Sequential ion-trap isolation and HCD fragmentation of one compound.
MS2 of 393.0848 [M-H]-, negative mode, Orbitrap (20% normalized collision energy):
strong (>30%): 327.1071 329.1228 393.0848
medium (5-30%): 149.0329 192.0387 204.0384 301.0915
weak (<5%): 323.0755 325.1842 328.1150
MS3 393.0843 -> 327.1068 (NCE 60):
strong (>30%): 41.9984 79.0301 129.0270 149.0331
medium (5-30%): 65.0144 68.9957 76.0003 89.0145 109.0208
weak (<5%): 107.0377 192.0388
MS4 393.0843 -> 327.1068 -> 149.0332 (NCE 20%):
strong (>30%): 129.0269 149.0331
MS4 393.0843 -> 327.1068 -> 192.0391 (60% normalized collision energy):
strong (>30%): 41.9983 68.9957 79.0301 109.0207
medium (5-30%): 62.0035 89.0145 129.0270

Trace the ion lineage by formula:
C14H16F3N4O4S- -(H2O2S)-> C14H14F3N4O2- -(C9H10N2O2)-> C5H4F3N2-
C14H16F3N4O4S- -(H2O2S)-> C14H14F3N4O2- -(C8H9NO)-> C6H5F3N3O-
{"formula": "C14H17F3N4O4S", "smiles": "CNC(=O)C1CCS(=O)(=O)C12CN(C(=O)c1n[nH]c(C(F)(F)F)c1C)C2"}
